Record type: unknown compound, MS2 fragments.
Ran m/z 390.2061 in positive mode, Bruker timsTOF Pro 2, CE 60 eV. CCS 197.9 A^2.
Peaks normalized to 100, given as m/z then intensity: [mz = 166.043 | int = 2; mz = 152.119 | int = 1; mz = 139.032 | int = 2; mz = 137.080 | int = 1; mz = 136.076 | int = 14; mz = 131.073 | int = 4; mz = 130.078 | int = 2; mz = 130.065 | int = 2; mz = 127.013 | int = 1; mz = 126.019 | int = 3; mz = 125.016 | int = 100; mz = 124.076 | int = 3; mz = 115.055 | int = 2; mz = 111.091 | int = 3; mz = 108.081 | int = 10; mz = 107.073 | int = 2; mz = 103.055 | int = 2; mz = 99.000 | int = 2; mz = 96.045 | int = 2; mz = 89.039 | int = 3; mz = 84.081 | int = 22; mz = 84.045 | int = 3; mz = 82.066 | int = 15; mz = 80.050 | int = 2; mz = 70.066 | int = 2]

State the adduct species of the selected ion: [M+H]+. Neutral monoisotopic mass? 389.1982. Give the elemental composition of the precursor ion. C20H29ClN5O+. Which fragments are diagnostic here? 125.016 = chlorobenzyl, 84.081 = tetrahydropyridinium (piperidine type). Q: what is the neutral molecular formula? C20H28ClN5O. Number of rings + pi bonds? 9. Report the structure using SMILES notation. Cc1c(C(=O)N(C)C(c2ccccc2Cl)C(C)C)nnn1C1CCNCC1.
